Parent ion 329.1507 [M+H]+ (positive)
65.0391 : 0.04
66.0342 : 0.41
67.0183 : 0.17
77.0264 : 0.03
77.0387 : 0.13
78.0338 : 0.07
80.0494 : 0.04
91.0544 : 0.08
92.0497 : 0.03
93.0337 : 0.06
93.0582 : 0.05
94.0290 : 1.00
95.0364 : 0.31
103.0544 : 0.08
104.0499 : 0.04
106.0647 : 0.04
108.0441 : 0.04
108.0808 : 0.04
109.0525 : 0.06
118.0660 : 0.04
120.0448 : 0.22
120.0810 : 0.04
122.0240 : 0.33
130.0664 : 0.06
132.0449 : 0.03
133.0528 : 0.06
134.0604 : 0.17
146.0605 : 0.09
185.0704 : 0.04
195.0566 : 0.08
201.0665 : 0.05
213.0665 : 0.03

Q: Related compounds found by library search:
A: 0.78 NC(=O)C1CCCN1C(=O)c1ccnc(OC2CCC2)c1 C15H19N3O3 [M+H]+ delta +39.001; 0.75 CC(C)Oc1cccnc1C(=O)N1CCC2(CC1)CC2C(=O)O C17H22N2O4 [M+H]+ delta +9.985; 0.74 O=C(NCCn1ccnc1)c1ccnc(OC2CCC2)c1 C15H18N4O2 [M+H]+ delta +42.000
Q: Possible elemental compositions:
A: C18H26ClFS (+2.0 ppm), C18H20N2O4 (+3.4 ppm), C16H17FN6O (-4.2 ppm), C8H19ClF2N10 (-5.0 ppm), C13H26F2N2OS2 (-6.2 ppm); 50 CHNOPSFCl formulas within 10 ppm
Q: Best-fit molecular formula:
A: C18H20N2O4
Q: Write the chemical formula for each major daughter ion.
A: 122.0240 C6H4NO2+, 120.0448 C7H6NO+, 95.0364 C5H5NO+, 94.0290 C5H4NO+, 66.0342 C4H4N+
Q: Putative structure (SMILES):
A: CC(C)n1ccc(C(=O)Nc2ccccc2OC2COC2)cc1=O
Q: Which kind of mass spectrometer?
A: Bruker timsTOF Pro 2
Q: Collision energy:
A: 60 eV
Q: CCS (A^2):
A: 171.7
